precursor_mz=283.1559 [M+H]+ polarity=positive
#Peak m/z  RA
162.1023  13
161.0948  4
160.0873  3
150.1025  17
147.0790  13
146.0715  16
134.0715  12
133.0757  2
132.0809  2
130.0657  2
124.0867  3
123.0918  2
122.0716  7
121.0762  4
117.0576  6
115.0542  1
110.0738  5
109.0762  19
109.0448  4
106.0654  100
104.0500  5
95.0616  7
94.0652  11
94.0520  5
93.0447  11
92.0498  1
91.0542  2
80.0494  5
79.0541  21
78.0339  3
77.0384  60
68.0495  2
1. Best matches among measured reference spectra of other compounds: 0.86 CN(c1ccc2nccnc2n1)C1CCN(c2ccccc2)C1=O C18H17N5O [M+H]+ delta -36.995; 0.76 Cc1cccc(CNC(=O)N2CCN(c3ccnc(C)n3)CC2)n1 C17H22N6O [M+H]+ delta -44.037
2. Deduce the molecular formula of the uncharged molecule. C16H18N4O
3. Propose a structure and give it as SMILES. Cc1ccnc(N(C)C2CCN(c3ccccc3)C2=O)n1
4. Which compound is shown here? 3-[methyl(4-methylpyrimidin-2-yl)amino]-1-phenylpyrrolidin-2-one
5. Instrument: Bruker timsTOF Pro 2
6. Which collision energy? 60 eV
7. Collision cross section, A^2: 166.1
